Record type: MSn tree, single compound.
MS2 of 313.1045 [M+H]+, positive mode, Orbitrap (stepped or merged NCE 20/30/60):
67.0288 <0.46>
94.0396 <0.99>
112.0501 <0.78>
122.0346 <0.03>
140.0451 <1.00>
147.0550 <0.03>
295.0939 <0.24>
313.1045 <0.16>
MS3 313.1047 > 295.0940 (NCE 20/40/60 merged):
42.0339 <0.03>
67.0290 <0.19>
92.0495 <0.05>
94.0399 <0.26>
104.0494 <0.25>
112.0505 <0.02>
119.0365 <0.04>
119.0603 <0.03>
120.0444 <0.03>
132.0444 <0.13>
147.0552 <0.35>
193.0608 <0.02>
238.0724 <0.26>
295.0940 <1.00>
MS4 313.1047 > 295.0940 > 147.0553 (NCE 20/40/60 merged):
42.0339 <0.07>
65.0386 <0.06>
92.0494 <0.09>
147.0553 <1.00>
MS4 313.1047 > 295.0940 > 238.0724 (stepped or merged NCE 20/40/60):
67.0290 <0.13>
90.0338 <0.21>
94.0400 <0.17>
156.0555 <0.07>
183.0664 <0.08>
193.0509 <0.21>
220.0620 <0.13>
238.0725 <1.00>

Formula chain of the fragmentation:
C14H13N6O3+ -(H2O)-> C14H11N6O2+ -(C6H4N4O)-> C8H7N2O+
C14H13N6O3+ -(H2O)-> C14H11N6O2+ -(C2H3NO)-> C12H8N5O+
Write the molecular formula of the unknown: C14H12N6O3. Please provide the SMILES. c1(N)nccnc1C(=O)Nc1cccc(N2C(=O)CNC2=O)c1.
